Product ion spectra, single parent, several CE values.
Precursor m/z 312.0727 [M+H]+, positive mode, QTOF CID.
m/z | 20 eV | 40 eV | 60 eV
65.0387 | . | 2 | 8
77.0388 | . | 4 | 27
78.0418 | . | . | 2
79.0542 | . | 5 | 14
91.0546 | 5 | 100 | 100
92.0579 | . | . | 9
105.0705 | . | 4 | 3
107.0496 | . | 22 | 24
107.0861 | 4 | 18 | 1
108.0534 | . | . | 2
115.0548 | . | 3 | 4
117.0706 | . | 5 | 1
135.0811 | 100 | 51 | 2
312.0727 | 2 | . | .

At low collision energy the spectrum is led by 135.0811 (C9H11O+); at high energy, 91.0546 (C7H7+) takes over.
Q: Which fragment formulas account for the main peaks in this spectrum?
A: 135.0811 C9H11O+; 107.0861 C8H11+; 107.0496 C7H7O+; 91.0546 C7H7+; 79.0542 C6H7+; 77.0388 C6H5+
Q: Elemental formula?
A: C14H17NO3S2
Q: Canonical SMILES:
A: CCOc1ccccc1CS(=O)(=O)Cc1csc(C)n1
